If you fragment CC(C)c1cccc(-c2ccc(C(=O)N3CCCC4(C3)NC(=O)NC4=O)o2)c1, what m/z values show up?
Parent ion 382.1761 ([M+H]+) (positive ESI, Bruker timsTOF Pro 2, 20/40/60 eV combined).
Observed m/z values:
strong (>30%): 157.1024 [C12H13+] 213.0924 [C14H13O2+]
medium (5-30%): 142.0787 [C11H10+] 196.0726 [C8H10N3O3+] 382.1764 [C21H24N3O4+]
weak (<5%): 125.0718 [C6H9N2O+] 141.0709 [C11H9+]
